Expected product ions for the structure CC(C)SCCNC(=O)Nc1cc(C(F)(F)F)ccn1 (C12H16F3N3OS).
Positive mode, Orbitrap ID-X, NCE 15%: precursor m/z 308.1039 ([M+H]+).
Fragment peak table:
M/Z | RelativeIntensity
61.0106 | 4
103.0574 | 100
120.0840 | 28
189.0270 | 27
232.0694 | 2
308.1040 | 5
